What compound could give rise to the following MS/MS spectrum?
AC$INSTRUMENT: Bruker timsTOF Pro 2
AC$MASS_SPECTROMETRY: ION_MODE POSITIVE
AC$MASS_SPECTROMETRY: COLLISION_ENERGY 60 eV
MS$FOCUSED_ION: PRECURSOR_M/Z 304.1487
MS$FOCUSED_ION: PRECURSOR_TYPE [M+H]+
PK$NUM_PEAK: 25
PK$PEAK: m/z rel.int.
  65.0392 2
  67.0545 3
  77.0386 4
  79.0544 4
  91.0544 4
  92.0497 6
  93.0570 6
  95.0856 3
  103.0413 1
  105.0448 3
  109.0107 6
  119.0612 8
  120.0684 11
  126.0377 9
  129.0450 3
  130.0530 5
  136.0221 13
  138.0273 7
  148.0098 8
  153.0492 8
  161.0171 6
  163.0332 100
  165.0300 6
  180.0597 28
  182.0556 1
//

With [M+H]+ as the ion type, we get M = 304.1487 - 1.0073 = 303.1414.
Accurate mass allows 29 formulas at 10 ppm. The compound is C16H21N3OS (+2.9 ppm, 8 rings plus double bonds).
My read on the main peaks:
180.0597 C8H10N3S+, loss of C8H12O
163.0332 C8H7N2S+, loss of C8H15NO
148.0098 C7H4N2S+, loss of C9H18NO
93.0570 C6H7N+, loss of C10H15N2OS
92.0497 C6H6N+, loss of C10H16N2OS
Fragment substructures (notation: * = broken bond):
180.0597 *Nc1ncnc2sc(C)c(C)c12
163.0332 *c1ncnc2sc(C)c(C)c12
Output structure Cc1sc2ncnc(NC3CCC4(CC3)COC4)c2c1C, formula C16H21N3OS.
